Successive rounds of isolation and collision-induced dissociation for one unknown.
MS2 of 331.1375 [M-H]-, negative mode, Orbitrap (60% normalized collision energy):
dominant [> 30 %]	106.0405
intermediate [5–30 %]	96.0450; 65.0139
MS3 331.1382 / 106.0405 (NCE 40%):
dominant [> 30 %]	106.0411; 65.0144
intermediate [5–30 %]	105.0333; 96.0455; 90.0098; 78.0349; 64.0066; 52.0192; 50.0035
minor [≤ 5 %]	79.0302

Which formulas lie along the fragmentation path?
C17H17F2N4O-, minus C12H13F2NO gives C5H4N3-
Q: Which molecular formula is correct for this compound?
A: C17H18F2N4O
Q: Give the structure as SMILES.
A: O=C(C1NCc2[nH]ncc21)N1CCC(c2cccc(F)c2F)CC1
